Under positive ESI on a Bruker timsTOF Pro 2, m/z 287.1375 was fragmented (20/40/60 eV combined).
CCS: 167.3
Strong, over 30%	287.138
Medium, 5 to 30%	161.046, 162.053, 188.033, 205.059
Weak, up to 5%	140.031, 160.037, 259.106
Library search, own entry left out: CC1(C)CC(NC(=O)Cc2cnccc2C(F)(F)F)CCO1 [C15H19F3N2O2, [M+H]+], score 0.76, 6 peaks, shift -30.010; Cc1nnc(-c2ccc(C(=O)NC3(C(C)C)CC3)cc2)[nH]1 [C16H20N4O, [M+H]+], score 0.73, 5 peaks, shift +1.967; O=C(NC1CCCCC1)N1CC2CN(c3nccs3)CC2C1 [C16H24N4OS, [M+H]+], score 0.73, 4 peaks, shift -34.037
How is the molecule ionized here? [M+H]+
Exact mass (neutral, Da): 286.1293
Formula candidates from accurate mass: C16H21ClF2 (+0.8 ppm), C9H23N2O6P (+3.0 ppm), C14H17F3N2O (+3.2 ppm), C9H20F2N4O2S (+9.5 ppm); 30 CHNOPSFCl formulas within 10 ppm
Give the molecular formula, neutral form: C14H17F3N2O
Label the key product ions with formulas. 188.033 C8H5F3NO+, 162.053 C7H7F3N+, 161.046 C7H6F3N+
Groups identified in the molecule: amide, pyridine, trifluoromethyl
2D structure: O=C(Cc1cnccc1C(F)(F)F)NC1(CC)CCC1
